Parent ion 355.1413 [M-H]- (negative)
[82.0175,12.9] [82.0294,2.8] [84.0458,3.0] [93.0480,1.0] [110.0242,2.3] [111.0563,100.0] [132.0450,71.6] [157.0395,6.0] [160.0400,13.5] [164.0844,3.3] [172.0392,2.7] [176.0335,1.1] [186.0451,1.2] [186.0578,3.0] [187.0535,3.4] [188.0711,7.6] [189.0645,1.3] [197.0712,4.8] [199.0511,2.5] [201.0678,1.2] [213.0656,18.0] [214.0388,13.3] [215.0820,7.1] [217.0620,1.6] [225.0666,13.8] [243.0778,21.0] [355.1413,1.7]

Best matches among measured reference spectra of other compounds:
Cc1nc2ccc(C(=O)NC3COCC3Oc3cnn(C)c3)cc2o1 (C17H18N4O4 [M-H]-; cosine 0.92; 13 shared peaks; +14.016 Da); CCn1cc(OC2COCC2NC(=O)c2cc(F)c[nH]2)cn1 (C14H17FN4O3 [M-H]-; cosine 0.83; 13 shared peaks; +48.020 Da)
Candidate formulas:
C18H20N4O4 (+0.3 ppm), C13H29ClN4OS2 (+4.1 ppm), C13H18F2N8O2 (-9.8 ppm); 71 CHNOPSFCl formulas within 10 ppm
State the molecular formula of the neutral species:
C18H20N4O4
Elucidated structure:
CCn1cc(OC2COCC2NC(=O)c2ccc3nc(C)oc3c2)cn1
Instrument:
Bruker timsTOF Pro 2
Which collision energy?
40 eV
Collision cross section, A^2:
185.6
